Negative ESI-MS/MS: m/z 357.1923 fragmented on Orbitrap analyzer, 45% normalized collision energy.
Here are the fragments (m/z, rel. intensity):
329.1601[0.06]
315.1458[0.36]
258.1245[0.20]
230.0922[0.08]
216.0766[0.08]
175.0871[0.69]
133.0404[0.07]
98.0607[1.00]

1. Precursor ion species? [M-H]-
2. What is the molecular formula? C19H26N4O3
3. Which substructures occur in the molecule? amide; lactam; aniline nitrogen; benzene ring
4. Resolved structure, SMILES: CC(CNC(=O)c1ccc2c(c1)NC(=O)CCN2C)N1CCCCC1=O
